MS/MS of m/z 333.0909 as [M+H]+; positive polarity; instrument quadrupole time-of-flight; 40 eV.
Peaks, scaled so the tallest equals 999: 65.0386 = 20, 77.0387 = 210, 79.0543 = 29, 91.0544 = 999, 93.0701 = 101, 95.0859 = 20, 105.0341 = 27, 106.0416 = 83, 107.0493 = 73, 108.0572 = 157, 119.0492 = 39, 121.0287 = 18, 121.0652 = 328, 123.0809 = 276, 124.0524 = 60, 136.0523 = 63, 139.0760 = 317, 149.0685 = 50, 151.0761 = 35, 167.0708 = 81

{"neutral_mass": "332.0831", "precursor_ion": "C16H17N2O4S+", "fragments": "139.0760 C8H11O2+; 123.0809 C8H11O+; 121.0652 C8H9O+; 108.0572 C7H8O+; 106.0416 C7H6O+; 93.0701 C7H9+; 91.0544 C7H7+; 77.0387 C6H5+", "diagnostic_ions": "77.0387 = phenyl", "formula": "C16H16N2O4S", "rdbe": "10", "groups": "methoxy; benzene ring; imidazole", "name": "1-(2,5-dimethoxy-4-methylbenzenesulfonyl)-1H-1,3-benzodiazole", "smiles": "COc1cc(S(=O)(=O)n2cnc3ccccc32)c(OC)cc1C"}
